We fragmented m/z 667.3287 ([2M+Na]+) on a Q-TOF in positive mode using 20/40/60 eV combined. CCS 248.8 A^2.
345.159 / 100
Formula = C17H23FN2O3
Fragments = 345.159 C17H23FN2NaO3+
